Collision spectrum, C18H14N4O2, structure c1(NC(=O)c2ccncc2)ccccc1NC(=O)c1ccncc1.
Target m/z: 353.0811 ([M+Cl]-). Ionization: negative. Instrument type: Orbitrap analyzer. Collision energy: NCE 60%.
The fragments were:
238.061  100 [C13H8N3O2-]
159.019  34
195.055  26
317.103  13 [C18H13N4O2-]
211.074  12
210.066  4
41.998  4 [CNO-]
133.040  3
